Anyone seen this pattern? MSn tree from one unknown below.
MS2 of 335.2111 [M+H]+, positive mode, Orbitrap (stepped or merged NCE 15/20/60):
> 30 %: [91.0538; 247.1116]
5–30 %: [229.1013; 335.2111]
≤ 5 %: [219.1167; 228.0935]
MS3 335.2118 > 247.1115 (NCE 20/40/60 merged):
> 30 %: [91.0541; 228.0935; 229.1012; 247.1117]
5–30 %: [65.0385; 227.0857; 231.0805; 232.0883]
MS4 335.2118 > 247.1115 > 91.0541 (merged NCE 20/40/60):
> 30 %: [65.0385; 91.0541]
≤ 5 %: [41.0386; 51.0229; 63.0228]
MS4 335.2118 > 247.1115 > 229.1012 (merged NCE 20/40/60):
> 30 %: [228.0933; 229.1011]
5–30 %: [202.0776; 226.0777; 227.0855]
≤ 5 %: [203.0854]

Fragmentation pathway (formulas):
C22H27N2O+ -(C4H12N2)-> C18H15O+ -(C11H8O)-> C7H7+
C22H27N2O+ -(C4H12N2)-> C18H15O+ -(H2O)-> C18H13+
Q: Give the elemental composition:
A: C22H26N2O
Q: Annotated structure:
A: CN(C)CCNCc1c(OCc2ccccc2)ccc2ccccc12
Q: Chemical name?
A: N-{[2-(benzyloxy)-1-naphthyl]methyl}-N-[2-(dimethylamino)ethyl]amine
